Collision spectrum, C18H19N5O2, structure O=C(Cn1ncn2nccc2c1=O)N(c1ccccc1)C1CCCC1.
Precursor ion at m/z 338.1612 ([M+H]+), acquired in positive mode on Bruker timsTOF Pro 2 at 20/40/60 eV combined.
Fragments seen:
# big peaks (> 30 %)
95.025, 149.047 [C6H5N4O+], 177.042 [C7H5N4O2+]
# mid-size peaks (5–30 %)
162.129 [C11H16N+]
# small peaks (≤ 5 %)
94.066 [C6H8N+]
